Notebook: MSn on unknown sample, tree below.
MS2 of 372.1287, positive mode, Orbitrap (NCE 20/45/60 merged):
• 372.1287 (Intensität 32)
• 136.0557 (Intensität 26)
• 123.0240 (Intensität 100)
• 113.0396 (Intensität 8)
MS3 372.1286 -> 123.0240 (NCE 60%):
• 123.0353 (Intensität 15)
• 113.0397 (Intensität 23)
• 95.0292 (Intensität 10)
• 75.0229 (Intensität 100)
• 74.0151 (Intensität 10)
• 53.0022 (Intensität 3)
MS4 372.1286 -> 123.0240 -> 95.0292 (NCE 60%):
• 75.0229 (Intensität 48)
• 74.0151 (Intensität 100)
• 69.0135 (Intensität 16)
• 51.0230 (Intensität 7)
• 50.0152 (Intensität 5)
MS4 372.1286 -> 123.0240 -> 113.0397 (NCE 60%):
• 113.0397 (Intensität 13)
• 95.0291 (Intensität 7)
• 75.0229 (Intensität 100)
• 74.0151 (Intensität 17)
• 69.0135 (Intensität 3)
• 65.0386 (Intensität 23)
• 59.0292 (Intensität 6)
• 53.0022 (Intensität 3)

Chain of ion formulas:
C18H19FN5OS+ -(C11H15N5S)-> C7H4FO+ -(CO)-> C6H4F+
Q: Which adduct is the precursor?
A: [M+H]+
Q: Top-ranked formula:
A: C18H18FN5OS
Q: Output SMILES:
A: CC(C)Nc1cc(-c2csc(N(C)C(=O)c3ccc(F)cc3)n2)ncn1
Q: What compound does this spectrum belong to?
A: FITM
